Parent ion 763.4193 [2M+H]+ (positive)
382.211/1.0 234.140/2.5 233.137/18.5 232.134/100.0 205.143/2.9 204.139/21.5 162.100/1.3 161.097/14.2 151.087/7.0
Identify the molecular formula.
C22H27N3O3
Q: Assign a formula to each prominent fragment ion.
232.134 C14H18NO2+; 204.139 C13H18NO+; 161.097 C11H13O+
Structure, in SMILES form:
CC(=O)Nc1ccc(NC(=O)C(C)NC(=O)c2ccc(C(C)(C)C)cc2)cc1
Identity:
2-[(4-tert-butylphenyl)formamido]-N-(4-acetamidophenyl)propanamide
MS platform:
Bruker timsTOF Pro 2
Which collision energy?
40 eV
Collision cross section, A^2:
289.4
